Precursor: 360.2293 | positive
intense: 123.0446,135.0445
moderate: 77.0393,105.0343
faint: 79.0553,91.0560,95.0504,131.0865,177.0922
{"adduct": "[M+H]+", "formula": "C20H29N3O3", "diagnostic_ions": "77.0393 = phenyl", "smiles": "CC(C)N1C(=O)NC2CN(Cc3ccc4c(c3)OCCCCO4)CCC21", "instrument": "Bruker timsTOF Pro 2", "collision_energy": "60 eV"}
